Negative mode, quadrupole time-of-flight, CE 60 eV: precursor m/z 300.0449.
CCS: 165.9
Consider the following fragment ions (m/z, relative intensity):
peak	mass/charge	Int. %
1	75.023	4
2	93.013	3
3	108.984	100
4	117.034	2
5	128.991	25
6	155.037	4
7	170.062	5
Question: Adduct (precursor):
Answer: [M-H]-
Question: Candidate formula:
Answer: C13H13ClFNO4
Question: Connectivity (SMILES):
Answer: O=C(NC1(C(=O)O)CCOCC1)c1ccc(Cl)c(F)c1
Question: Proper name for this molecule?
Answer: 4-(4-chloro-3-fluorobenzamido)oxane-4-carboxylic acid
